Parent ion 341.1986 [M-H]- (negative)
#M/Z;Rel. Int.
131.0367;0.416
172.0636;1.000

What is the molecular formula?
C19H26N4O2
Major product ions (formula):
172.0636 C10H8N2O-
Propose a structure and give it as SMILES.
Cc1noc(-c2ccccc2)c1NC(=O)N1CCN(C)CC1C(C)C
MS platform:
Bruker timsTOF Pro 2
CE:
40 eV
Collision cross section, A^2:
194.1
